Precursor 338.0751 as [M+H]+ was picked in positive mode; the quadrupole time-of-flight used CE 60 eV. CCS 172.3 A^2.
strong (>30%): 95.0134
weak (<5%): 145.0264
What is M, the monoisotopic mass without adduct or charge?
337.0674
Candidate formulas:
C15H10F3N3O3 (+1.2 ppm), C10H8FN9O4 (-1.5 ppm), C15H13ClF5N (+6.4 ppm); 98 CHNOPSFCl formulas within 10 ppm
Composition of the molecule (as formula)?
C15H10F3N3O3
Translate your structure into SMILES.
O=C(NCc1nc(-c2cccc(C(F)(F)F)c2)no1)c1ccco1
